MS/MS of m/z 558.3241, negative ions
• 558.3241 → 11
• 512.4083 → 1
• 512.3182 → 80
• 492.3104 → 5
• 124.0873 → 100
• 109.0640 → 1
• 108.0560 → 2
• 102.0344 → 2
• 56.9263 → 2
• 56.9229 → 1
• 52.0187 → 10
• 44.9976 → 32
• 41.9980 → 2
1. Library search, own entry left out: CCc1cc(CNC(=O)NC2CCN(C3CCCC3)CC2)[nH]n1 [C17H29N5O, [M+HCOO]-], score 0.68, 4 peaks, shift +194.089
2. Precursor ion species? [M+HCOO]-
3. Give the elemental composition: C29H41F2N5O
4. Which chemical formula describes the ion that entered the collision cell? C30H42F2N5O3-
5. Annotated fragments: 512.3182 C29H40F2N5O-, 52.0187 C3H2N-
6. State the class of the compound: Alkaloids and derivatives > Tropane alkaloids
7. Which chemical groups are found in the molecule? amide, tertiary amine, benzene ring, piperidine, pyrrolidine
8. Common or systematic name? Maraviroc
9. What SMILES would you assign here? Cc1nnc(C(C)C)n1C1CC2CCC(C1)N2CCC(NC(=O)C1CCC(F)(F)CC1)c1ccccc1
10. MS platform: Orbitrap ID-X
11. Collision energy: NCE 15/20/60 merged
